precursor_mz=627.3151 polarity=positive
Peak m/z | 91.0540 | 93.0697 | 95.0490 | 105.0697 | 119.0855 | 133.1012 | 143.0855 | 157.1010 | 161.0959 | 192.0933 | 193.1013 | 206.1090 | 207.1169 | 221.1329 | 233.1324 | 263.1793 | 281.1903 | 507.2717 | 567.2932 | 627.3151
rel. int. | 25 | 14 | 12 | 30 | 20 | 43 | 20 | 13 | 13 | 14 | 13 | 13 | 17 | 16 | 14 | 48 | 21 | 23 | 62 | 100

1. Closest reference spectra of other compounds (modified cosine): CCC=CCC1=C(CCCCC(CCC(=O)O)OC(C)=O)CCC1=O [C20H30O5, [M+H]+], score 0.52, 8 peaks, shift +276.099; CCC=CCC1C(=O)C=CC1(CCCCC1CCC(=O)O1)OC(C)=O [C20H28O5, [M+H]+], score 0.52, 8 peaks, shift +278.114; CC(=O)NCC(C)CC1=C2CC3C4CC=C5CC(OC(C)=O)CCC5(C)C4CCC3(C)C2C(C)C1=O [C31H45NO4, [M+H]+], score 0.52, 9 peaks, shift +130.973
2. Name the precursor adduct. [M+Na]+
3. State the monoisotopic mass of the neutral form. 604.3247
4. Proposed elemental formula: C33H48O10
5. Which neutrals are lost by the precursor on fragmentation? C2H4O2 (acetic acid) to 567.2932
6. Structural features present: ester
7. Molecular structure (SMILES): C=C1C(OC(C)=O)CCC2(C)C(OC(C)=O)C(OC(C)=O)C3=C(C)CC(OC(=O)C(C)CC)C(C(OC(C)=O)C12)C3(C)C
8. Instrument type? Orbitrap ID-X, MSn scans merged into one pseudo-MS2
9. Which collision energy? NCE 20/30/40/60 merged
